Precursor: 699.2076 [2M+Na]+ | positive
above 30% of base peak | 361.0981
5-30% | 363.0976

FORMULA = C19H18N2O2S
FRAGMENTS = 361.0981 C19H18N2NaO2S+
INSTRUMENT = Bruker timsTOF Pro 2
COLLISION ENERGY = 40 eV
CCS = 244.0
